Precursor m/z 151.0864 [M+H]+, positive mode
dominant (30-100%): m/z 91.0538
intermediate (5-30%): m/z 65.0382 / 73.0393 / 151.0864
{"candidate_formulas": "C8H10N2O (-1.3 ppm)", "formula": "C8H10N2O", "fragments": "91.0538 C7H7+, 73.0393 C2H5N2O+", "rdbe": "5", "class": "Benzenoids / Benzene and substituted derivatives", "name": "Benzylurea", "smiles": "NC(=O)NCc1ccccc1", "instrument": "Orbitrap ID-X", "collision_energy": "merged NCE 15/20/60"}
